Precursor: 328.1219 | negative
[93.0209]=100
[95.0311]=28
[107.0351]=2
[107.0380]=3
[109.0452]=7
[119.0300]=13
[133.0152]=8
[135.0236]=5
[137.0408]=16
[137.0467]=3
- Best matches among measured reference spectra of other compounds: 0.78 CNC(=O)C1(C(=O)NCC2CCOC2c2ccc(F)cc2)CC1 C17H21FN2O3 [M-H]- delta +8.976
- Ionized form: [M-H]-
- Possible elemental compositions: C16H16FN5O2 (+1.1 ppm), C15H20FNO6 (+5.2 ppm), C12H22ClF2N3O3 (-7.9 ppm); 44 CHNOPSFCl formulas within 10 ppm
- Composition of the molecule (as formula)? C16H16FN5O2
- Which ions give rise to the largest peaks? 137.0408 C8H6FO-; 133.0152 C5HN4O-; 119.0300 C8H4F-; 95.0311 C6H4F-; 93.0209 C3HN4-
- Identify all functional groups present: amide; nitrile; benzene ring; morpholine; aryl fluoride
- SMILES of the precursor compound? n1(CC(=O)N2CC(C)OC(c3ccc(F)cc3)C2)cnc(C#N)n1
- Name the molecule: 1-{2-[2-(4-fluorophenyl)-6-methylmorpholin-4-yl]-2-oxoethyl}-1H-1,2,4-triazole-3-carbonitrile
- MS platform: Bruker timsTOF Pro 2
- CE: 60 eV
- CCS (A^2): 180.9
